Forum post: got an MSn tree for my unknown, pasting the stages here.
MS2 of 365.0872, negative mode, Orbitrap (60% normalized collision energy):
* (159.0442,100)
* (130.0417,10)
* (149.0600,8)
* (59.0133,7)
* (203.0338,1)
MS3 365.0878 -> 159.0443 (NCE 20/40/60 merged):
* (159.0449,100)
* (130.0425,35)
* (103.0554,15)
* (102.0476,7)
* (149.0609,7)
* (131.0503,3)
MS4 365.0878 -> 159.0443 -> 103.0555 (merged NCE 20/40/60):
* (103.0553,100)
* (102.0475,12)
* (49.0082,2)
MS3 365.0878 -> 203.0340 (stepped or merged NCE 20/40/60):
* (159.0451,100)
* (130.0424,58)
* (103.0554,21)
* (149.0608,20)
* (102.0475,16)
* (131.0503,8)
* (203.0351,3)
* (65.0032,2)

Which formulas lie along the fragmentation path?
C17H17O9- -(C7H10O7)-> C10H7O2- -(C2O2)-> C8H7-
C17H17O9- -(C6H10O5)-> C11H7O4-
Q: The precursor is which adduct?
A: [M-H]-
Q: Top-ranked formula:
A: C17H18O9
Q: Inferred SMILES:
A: O=C(O)C=Cc1cc2ccoc2cc1OC1OC(CO)C(O)C(O)C1O
Q: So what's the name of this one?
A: Psoralenoside
